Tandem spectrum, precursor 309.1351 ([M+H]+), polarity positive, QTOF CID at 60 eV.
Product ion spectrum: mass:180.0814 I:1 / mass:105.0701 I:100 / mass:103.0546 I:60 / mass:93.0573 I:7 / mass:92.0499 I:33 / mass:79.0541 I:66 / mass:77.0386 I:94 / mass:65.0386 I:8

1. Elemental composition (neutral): C17H16N4O2
2. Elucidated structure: O=C(OCCc1ccccc1)c1cn(Cc2cccnc2)nn1
